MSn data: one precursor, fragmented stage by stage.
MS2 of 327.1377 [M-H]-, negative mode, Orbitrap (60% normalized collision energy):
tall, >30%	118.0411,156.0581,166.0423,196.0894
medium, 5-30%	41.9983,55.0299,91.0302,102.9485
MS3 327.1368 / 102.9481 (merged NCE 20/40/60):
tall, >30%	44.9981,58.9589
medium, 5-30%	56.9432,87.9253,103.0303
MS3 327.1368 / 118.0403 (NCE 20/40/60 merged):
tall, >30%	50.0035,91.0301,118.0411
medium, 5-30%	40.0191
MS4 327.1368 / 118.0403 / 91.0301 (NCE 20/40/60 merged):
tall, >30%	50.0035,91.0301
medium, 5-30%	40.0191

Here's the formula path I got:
C16H16FN6O-, minus C10H12FN3O gives C6H4N3-, minus CHN gives C5H3N2-
Elemental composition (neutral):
C16H17FN6O
Structure, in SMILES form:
Cc1nc(N(C)CC2CN(c3ccc(C#N)cn3)C2)[nH]c(=O)c1F
